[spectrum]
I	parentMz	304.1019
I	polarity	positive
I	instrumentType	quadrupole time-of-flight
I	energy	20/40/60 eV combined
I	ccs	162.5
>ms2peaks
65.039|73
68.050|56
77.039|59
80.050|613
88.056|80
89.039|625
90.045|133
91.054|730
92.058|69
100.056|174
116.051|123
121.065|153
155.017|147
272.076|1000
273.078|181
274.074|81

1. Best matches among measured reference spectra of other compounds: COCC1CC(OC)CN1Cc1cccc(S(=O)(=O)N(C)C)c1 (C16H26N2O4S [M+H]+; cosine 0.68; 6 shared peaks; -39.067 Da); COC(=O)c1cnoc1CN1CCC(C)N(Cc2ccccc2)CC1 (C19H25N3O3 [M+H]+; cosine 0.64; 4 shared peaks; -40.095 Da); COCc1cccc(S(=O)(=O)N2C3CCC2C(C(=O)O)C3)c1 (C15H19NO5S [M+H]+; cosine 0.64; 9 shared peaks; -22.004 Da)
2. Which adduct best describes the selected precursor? [M+H]+
3. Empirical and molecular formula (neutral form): C13H18FNO4S
4. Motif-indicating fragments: 91.054 = benzyl/tropylium, 77.039 = phenyl
5. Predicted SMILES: c1ccc(COC)cc1S(=O)(=O)N1CC(F)CC1CO
